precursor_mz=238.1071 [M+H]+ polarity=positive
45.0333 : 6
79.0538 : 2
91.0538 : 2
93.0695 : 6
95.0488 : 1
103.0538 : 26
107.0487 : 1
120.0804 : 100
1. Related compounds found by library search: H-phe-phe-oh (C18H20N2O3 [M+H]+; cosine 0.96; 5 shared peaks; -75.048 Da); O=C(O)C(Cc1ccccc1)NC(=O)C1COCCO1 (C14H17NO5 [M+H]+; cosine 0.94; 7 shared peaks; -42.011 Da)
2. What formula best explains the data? C12H15NO4
3. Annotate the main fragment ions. 120.0804 C8H10N+, 103.0538 C8H7+, 93.0695 C7H9+
4. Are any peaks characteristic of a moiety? 120.0804 = phenylalanine immonium, 91.0538 = benzyl/tropylium
5. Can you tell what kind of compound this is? Carboxylic acids and derivatives
6. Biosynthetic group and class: Amino acids and Peptides > Small peptides
7. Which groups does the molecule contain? carboxylic acid; amide; alcohol; benzene ring
8. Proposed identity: N-lactoyl-phenylalanine
9. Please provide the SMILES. C(c1ccccc1)C(NC(=O)C(C)O)C(=O)O
10. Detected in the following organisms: Mus musculus, Homo sapiens, Equus ferus, Equus caballus
11. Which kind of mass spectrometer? Orbitrap ID-X
12. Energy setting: NCE 60%
